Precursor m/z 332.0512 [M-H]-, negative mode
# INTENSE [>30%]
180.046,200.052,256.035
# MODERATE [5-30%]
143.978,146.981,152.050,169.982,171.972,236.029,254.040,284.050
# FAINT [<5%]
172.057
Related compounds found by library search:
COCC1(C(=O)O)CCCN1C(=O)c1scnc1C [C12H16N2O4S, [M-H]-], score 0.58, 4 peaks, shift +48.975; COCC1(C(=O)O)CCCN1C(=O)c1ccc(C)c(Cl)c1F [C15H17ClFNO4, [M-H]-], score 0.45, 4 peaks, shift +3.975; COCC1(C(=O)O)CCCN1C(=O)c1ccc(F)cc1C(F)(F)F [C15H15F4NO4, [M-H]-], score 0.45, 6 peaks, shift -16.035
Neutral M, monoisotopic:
333.0579
Formula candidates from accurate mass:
C14H14ClF2NO4 (+1.6 ppm), C10H16ClN7S2 (-3.7 ppm), C10H7N9O5 (+4.4 ppm); 87 CHNOPSFCl formulas within 10 ppm
Which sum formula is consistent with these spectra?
C14H14ClF2NO4
Main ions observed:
256.035 C12H9ClF2NO-, 236.029 C12H8ClFNO-, 169.982 C7H2ClFNO-, 146.981 C6H2ClF2-
What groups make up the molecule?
carboxylic acid, amide, methoxy, benzene ring, pyrrolidine, aryl fluoride, aryl chloride
Q: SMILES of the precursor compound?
COCC1(C(=O)O)CCCN1C(=O)c1ccc(F)c(Cl)c1F
Instrument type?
Bruker timsTOF Pro 2
CE:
40 eV
Collision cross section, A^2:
166.6
